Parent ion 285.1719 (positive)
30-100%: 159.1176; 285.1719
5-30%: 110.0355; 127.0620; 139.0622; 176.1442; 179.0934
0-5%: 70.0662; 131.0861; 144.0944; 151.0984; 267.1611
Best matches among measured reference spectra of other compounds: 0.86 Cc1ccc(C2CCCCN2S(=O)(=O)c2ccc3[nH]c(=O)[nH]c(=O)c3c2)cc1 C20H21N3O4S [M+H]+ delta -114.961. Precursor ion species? [M+H]+. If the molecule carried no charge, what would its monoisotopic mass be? 284.1637. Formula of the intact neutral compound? C16H20N4O. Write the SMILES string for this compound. Cc1ccc(C2CCCN2C(=O)Cc2nc[nH]n2)cc1C. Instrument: Bruker timsTOF Pro 2. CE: 20 eV. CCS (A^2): 169.2.
